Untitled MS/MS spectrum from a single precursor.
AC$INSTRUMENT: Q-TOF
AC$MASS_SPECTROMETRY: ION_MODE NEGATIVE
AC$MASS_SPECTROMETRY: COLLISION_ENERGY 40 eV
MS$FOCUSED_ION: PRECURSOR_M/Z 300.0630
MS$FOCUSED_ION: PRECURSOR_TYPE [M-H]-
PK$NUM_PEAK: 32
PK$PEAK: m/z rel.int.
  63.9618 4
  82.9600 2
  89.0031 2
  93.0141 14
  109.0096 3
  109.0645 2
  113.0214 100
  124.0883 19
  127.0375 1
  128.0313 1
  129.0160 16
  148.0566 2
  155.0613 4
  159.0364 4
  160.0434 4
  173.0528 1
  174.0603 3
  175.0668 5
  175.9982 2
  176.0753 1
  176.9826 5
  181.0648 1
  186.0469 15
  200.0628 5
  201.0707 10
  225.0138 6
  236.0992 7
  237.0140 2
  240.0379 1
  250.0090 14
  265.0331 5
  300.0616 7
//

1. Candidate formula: C12H13F2N3O2S
2. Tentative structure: Cc1nn(C)c(NS(=O)(=O)c2cccc(F)c2F)c1C
3. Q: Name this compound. 2,3-difluoro-N-(1,3,4-trimethyl-1H-pyrazol-5-yl)benzene-1-sulfonamide
